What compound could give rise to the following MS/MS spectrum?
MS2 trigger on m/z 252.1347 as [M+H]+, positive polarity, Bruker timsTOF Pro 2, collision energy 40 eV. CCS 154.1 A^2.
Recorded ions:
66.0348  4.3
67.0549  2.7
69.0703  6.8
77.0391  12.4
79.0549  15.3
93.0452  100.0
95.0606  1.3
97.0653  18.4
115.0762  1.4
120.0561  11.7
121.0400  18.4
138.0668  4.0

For [M+H]+ the neutral molecule weighs 252.1347 - 1.0073 = 251.1274.
Within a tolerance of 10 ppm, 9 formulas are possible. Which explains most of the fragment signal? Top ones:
C12H17N3O3 +1.7 ppm, 100%
C10H22NO4P -4.9 ppm, 84%
C11H22ClNO3 -5.6 ppm, 72%
C10H14FN7 -8.2 ppm, 99%
C12H20ClF2N +8.7 ppm, 62%
Only C12H17N3O3 explains m/z 115.0762, assigning it to C6H11O2+; C10H14FN7 does not.
C12H17N3O3 explains the most fragment signal, so it is taken as the formula (+1.7 ppm, 6 rings plus double bonds).
Peak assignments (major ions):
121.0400 C6H5N2O+, loss of C6H13NO2
97.0653 C6H9O+, loss of C6H9N3O2
93.0452 C5H5N2+, loss of C7H13NO3
79.0549 C6H7+, loss of C6H11N3O3
77.0391 C6H5+, loss of C6H13N3O3
Fragment-to-structure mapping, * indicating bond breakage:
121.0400 *C(=O)c1nccnc1C
97.0653 *CCC1(*)CCOC1
93.0452 *c1nccnc1C
These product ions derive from Cc1nccnc1C(=O)NC1(CCO)CCOC1, molecular formula C12H17N3O3.
